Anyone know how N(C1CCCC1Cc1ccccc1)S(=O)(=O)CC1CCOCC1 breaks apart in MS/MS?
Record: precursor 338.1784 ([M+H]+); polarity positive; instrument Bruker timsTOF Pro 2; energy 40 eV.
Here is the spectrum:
pico 79.055 intens. 32 = C6H7+; pico 81.070 intens. 143 = C6H9+; pico 91.054 intens. 1000 = C7H7+; pico 99.080 intens. 32 = C6H11O+; pico 117.069 intens. 75 = C9H9+; pico 159.117 intens. 39 = C12H15+; pico 163.043 intens. 146 = C6H11O3S+
Ion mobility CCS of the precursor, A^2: 173.0
